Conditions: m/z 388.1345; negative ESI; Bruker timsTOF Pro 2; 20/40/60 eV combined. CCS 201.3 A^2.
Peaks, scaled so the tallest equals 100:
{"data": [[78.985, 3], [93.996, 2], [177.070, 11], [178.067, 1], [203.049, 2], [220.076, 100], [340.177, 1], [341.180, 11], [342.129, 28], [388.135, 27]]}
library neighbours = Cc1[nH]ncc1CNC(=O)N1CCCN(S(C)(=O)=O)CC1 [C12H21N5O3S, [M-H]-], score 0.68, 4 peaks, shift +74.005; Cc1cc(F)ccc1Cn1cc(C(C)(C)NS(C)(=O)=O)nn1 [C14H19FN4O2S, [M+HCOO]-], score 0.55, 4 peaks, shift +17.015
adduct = [M+HCOO]-
formula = C15H22FN3O3S
fragments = 342.129 C15H21FN3O3S-; 220.076 C7H14N3O3S-; 177.070 C6H13N2O2S-
groups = sulfonamide, urea, benzene ring, piperidine, aryl fluoride
smiles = CS(=O)(=O)N1CCCC(NC(=O)NCCc2cccc(F)c2)C1
